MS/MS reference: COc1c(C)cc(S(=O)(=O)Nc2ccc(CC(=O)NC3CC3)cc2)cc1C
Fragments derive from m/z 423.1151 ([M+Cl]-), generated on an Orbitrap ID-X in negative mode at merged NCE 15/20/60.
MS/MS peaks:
Dominant (30-100%): [224.107 387.137]
Intermediate (5-30%): [185.027 225.115 268.134 307.145 308.152]
Minor (0-5%): [136.052 147.081 199.112 209.084]
